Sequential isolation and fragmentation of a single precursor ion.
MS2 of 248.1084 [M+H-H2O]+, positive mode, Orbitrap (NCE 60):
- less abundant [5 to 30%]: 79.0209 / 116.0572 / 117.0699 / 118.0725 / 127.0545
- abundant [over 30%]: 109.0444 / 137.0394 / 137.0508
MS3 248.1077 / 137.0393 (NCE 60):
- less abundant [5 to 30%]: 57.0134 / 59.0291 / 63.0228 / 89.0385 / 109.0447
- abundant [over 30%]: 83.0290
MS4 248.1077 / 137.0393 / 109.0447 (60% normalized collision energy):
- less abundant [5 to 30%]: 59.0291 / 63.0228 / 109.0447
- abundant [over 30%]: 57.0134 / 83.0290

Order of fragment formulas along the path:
C14H15FNO2+, minus C6H9NO gives C8H6FO+, minus CO gives C7H6F+
From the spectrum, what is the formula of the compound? C14H16FNO3
Structure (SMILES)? Cc1cc(C(=O)N2CCCC(C(=O)O)C2)ccc1F
